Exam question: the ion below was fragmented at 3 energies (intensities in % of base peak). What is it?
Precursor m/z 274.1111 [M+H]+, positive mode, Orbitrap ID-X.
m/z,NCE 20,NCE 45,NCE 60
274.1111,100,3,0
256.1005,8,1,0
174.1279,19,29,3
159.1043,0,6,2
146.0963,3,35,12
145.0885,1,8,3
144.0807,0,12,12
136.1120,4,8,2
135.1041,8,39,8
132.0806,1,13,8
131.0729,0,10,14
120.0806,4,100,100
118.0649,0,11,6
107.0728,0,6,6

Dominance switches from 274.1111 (C12H20NO4S+) to 120.0806 (C8H10N+) across the collision energy range.
Fragments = 174.1279 C12H16N+; 146.0963 C10H12N+; 144.0807 C10H10N+; 135.1041 C9H13N+; 132.0806 C9H10N+; 131.0729 C9H9N+; 120.0806 C8H10N+; 118.0649 C8H8N+
Formula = C12H19NO4S
Name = N-Ethyl-N-(2-hydroxy-3-sulfopropyl)-3-toluidine
Smiles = CCN(CC(O)CS(=O)(=O)O)c1cccc(C)c1
